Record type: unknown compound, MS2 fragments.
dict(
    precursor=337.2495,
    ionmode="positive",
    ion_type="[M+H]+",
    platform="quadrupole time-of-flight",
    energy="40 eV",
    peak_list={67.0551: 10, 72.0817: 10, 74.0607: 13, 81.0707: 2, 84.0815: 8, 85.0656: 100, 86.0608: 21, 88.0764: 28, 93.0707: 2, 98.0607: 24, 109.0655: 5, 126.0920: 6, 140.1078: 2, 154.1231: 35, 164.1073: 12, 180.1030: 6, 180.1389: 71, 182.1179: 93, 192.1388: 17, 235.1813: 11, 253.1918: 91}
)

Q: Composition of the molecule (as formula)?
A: C19H32N2O3
Q: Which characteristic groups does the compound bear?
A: amide; tertiary amine; piperidine; pyrrolidine
Q: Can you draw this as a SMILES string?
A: O=C(C1CC12CCN(CCOC1CCCCO1)CC2)N1CCCC1
